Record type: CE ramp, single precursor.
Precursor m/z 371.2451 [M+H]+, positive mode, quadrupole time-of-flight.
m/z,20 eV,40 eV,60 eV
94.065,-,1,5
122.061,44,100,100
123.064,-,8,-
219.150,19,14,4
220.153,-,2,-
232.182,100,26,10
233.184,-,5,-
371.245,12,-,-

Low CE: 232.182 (C14H22N3+) most intense. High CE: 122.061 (C7H8NO+) most intense.
Empirical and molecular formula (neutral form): C21H30N4O2
What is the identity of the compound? N-{[(2S)-1-(1,2-dimethyl-1H-pyrrole-3-carbonyl)piperidin-2-yl]methyl}-N,1,2-trimethyl-1H-pyrrole-3-carboxamide
Translate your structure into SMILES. c1cn(C)c(C)c1C(=O)N(C)CC1CCCCN1C(=O)c1ccn(C)c1C
